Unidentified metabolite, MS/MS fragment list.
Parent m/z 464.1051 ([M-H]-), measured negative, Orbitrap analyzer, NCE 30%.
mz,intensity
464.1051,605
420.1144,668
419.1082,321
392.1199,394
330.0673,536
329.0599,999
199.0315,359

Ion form [M-H]-; neutral M computed as 464.1051 + 1.0073 = 465.1124.
Considering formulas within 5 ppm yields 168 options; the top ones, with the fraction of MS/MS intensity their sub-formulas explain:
C13H20ClN9O8 +0.1 ppm, 90%
C19H17F6N3O4 +0.1 ppm, 90%
C17H14F3N9O4 +0.6 ppm, 90%
C29H20ClNO3 -1.7 ppm, 100%
C29H20ClNO3 was retained as the molecular formula: -1.7 ppm, RDBE 20, best fragment agreement.
Candidate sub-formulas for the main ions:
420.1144 C28H19ClNO-, loss of carbon dioxide (CO2)
419.1082 C28H18ClNO-, loss of CHO2
392.1199 C27H19ClN-, loss of C2O3
330.0673 C21H13ClNO-, loss of C8H6O2
Pretty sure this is O=C(O)c1cccc(CN2C(=O)C(=C(c3ccccc3)c3ccc(Cl)cc3)c3ccccc32)c1 - formula checks out as C29H20ClNO3.
Mirror-image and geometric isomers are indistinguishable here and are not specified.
